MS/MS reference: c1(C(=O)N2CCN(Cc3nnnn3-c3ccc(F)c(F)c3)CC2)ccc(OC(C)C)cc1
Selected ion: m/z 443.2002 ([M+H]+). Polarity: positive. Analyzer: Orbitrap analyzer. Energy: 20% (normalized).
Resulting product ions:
**30-100%** 163.0752 [C10H11O2+] 261.1596 [C15H21N2O2+]
**5-30%** 121.0283 [C7H5O2+]
